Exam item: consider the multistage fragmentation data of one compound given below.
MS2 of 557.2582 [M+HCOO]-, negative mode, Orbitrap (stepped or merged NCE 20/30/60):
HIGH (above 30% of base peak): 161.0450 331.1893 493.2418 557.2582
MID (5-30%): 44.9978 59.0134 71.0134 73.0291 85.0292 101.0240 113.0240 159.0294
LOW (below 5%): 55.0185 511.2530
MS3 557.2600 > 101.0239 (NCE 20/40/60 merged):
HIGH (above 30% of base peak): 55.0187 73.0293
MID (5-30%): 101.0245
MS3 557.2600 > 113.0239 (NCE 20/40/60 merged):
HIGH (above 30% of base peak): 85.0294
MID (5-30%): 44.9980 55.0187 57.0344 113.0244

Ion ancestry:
C27H41O12- -(C23H36O9)-> C4H5O3-
C27H41O12- -(C22H36O9)-> C5H5O3-
formula: C26H40O10
smiles: C=C1CCC2C(C)(CO)C(OC3OC(CO)C(O)C(O)C3O)CCC2(C)C1CC=C1C(=O)OCC1O
name: 3-O-beta-D-Glucopyranosylandrographolide
